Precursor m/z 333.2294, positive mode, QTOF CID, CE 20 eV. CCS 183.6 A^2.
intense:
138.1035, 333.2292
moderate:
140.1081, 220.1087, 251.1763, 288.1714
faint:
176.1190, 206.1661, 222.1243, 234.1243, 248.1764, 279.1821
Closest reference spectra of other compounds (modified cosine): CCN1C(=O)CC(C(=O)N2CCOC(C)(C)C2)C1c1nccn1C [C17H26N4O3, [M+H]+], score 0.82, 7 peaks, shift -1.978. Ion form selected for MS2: [M+H]+. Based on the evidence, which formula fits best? C18H28N4O2. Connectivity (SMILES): CCCN(CC1CC1)C(=O)C1CC(=O)N(CC)C1c1nccn1C.
